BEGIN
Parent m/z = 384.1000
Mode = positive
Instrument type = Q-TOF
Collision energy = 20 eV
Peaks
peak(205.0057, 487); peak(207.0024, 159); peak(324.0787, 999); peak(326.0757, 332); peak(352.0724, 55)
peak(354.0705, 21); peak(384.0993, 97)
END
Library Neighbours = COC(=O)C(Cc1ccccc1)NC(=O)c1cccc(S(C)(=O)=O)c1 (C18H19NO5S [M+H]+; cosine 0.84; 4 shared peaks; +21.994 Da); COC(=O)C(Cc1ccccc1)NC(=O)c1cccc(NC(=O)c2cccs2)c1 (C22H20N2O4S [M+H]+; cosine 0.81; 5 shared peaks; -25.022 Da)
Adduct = [M+H]+
Neutral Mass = 383.0924
Candidate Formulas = C21H18ClNO4 (+0.8 ppm), C19H23ClFNS2 (-4.5 ppm), C12H21ClF3NO7 (-8.2 ppm); 152 CHNOPSFCl formulas within 10 ppm
Formula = C21H18ClNO4
Fragments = 352.0724 C20H15ClNO3+, 324.0787 C19H15ClNO2+, 205.0057 C11H6ClO2+
Neutral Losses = CH4O (methanol) to 352.0724
Rdbe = 13
Groups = ester; amide; methoxy; benzene ring; furan; aryl chloride
Smiles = COC(=O)C(Cc1ccccc1)NC(=O)c1ccc(-c2ccccc2Cl)o1
